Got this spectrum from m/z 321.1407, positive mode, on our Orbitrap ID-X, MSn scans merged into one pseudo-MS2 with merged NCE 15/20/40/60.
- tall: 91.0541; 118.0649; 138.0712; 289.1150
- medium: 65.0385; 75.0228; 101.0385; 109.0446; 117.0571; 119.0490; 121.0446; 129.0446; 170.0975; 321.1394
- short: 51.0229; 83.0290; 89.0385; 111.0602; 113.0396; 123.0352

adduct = [M+H]+
formula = C17H18F2N2O2
fragments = 289.1150 C16H15F2N2O+, 138.0712 C8H9FN+, 129.0446 C8H5N2+, 121.0446 C8H6F+, 118.0649 C8H8N+, 109.0446 C7H6F+, 91.0541 C7H7+, 75.0228 C6H3+
smiles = COC(CNC(=O)NCc1ccc(F)cc1)c1cccc(F)c1
